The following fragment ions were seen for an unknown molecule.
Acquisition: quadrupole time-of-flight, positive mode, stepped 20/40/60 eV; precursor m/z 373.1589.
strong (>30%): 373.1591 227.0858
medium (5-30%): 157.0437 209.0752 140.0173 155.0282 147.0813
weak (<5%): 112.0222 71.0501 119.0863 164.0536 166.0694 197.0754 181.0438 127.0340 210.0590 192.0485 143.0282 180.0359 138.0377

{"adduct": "[M+H]+", "formula": "C20H24N2O3S", "name": "4-methyl-N-[(4R)-8-methyl-3,4-dihydro-2H-1-benzopyran-4-yl]-2-(oxan-3-yl)-1,3-thiazole-5-carboxamide", "smiles": "Cc1cccc2c1OCCC2NC(=O)c1sc(C2CCCOC2)nc1C"}
